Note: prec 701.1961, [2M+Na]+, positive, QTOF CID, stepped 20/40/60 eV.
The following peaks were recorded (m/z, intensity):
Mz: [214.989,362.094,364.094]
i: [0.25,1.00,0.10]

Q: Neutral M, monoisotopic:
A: 339.1041
Q: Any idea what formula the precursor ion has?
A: C36H34N6NaO4S2+
Q: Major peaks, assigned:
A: 214.989 C8H4N2NaO2S+
Q: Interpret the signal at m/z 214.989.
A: C8H4N2NaO2S+
Q: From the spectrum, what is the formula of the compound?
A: C18H17N3O2S
Q: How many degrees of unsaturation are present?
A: 12
Q: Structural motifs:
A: amide, nitrile, thioether, benzene ring, pyridine
Q: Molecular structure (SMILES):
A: CSc1[nH]c(=O)c(C(=O)N2CCCc3cc(C)ccc32)cc1C#N
